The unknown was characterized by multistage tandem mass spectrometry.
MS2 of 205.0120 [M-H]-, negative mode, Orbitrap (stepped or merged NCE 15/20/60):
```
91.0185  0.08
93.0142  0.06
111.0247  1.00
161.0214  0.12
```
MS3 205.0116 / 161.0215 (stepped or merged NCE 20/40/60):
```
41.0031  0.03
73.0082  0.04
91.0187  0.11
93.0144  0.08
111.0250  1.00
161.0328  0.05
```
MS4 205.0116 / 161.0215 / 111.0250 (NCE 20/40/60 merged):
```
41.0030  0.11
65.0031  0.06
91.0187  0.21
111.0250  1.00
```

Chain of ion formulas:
C8H4F3O3-, minus CO2 gives C7H4F3O-, minus CF2 gives C6H4FO-
Formula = C8H5F3O3
Smiles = O=C(O)c1c(F)cccc1OC(F)F
Name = 2-(difluoromethoxy)-6-fluorobenzoic acid
